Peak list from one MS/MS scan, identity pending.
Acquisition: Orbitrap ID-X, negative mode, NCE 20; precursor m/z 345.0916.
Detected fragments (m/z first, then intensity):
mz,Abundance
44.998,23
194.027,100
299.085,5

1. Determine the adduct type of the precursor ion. [M+HCOO]-
2. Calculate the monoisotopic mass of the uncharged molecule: 300.0932
3. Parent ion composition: C17H17N2O4S-
4. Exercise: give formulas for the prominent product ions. 299.085 C16H15N2O2S-
5. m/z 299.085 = C16H15N2O2S-
6. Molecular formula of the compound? C16H16N2O2S
7. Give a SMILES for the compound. O=C(NCc1cccs1)C1CC(=O)N(c2ccccc2)C1
